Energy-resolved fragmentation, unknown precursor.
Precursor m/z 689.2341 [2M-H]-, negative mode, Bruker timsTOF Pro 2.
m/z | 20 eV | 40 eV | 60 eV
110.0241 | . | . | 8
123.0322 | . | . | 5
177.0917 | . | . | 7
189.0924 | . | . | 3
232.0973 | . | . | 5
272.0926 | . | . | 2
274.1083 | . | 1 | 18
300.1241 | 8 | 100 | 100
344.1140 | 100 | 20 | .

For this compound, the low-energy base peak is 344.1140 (C18H18NO6-) and the high-energy base peak is 300.1241 (C17H18NO4-).
Annotate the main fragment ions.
344.1140 C18H18NO6-, 300.1241 C17H18NO4-, 274.1083 C15H16NO4-
Which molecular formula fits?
C18H19NO6
Write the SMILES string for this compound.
CC(C)(CNC(=O)c1ccc(C(=O)O)o1)c1ccc2c(c1)OCCO2
